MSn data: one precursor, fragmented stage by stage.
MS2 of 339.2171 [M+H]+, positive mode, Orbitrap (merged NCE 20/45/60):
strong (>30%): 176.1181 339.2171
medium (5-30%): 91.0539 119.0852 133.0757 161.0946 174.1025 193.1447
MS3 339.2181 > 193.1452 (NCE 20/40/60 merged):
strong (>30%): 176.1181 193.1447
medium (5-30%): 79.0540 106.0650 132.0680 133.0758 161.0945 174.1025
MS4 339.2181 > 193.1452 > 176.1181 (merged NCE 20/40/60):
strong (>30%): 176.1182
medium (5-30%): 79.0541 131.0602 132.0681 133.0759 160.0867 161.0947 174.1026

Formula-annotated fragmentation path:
C20H27N4O+ -(C10H10O)-> C10H17N4+ -(H3N)-> C10H14N3+
Q: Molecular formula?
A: C20H26N4O
Q: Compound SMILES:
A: C1CC(NC(=O)C(CC)c2ccccc2)Cc2cnc(N(C)C)nc21
